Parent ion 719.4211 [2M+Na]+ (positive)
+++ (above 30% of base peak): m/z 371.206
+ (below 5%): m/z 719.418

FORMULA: C18H28N4O3
INSTRUMENT: Bruker timsTOF Pro 2
COLLISION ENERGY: 20/40/60 eV combined
CCS: 275.9
